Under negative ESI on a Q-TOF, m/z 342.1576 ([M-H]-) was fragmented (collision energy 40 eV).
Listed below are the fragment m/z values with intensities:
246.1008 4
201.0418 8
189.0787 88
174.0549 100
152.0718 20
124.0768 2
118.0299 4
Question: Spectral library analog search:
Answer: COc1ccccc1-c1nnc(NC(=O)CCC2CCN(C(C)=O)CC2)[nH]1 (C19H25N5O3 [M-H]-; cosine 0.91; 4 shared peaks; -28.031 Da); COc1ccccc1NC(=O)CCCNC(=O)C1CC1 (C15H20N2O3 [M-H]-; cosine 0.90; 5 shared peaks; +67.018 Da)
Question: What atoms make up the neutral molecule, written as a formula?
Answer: C17H21N5O3
Question: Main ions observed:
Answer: 246.1008 C11H12N5O2-; 201.0418 C9H5N4O2-; 189.0787 C9H9N4O-; 152.0718 C8H10NO2-
Question: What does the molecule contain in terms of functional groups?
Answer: amide, methoxy, benzene ring
Question: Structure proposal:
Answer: COc1ccccc1-c1nnc(NC(=O)CNC(=O)C2CCCC2)[nH]1
